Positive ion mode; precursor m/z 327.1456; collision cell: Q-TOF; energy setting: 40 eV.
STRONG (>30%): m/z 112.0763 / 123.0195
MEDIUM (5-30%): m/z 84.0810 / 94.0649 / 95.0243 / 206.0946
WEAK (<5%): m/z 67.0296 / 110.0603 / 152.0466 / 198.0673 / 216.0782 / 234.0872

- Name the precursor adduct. [M+H]+
- Anyone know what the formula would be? C17H18N4O3
- Propose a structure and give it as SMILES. O=C(Nc1ccccc1)C1CCCN(C(=O)c2ccc(=O)[nH]n2)C1
